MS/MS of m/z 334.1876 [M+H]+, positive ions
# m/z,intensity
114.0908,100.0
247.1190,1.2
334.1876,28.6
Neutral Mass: 333.1801
Formula: C16H23N5O3
Smiles: Cc1cnc2c(c1NCCN1CCOCC1)c(=O)n(C)c(=O)n2C
Instrument: Orbitrap ID-X
Collision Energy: NCE 20
